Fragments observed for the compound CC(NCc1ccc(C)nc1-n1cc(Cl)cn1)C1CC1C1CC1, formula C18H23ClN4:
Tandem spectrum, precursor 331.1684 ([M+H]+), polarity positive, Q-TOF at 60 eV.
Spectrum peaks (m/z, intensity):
67.055  546 "C5H7+"
79.055  442 "C6H7+"
81.071  353 "C6H9+"
116.050  351
143.061  433 "C9H7N2+"
170.072  1000 "C10H8N3+"
179.037  356
Ion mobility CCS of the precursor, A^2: 183.4
